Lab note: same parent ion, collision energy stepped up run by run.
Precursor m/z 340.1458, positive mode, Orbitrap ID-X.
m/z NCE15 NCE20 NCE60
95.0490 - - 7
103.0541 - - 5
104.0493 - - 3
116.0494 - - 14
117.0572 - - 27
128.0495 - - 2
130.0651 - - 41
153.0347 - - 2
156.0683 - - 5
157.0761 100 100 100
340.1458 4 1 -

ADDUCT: [M+H]+
FORMULA: C19H18FN3O2
SMILES: COc1cccc(C(=O)N(C)Cc2ccn(-c3ccccc3)n2)c1F
